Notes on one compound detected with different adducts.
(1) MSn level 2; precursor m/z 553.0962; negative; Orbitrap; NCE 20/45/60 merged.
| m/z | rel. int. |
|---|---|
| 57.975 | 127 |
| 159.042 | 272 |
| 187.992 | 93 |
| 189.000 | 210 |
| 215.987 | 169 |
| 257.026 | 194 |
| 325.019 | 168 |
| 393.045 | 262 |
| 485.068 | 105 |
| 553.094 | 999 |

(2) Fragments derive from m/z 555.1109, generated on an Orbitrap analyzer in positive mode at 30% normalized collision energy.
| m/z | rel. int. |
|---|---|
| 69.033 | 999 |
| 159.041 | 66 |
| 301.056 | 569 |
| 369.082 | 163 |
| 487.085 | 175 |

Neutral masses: 554.1035 from 553.0962 as [M-H]-; 554.1036 from 555.1109 as [M+H]+.
Q: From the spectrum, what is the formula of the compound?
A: C27H18F4N4O3S
Q: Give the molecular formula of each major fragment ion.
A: from the [M+H]+ precursor, 487.085 C23H15F4N4O2S+, 301.056 C14H10FN4OS+, 159.041 C8H6F3+, 69.033 C4H5O+
Q: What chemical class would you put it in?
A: Organooxygen compounds / Ethers
Q: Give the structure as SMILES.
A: FC(F)(F)c1cccc(CC(=O)Nc2cc(Oc3ccc4nc(NC(=O)C5CC5)sc4c3C#N)ccc2F)c1
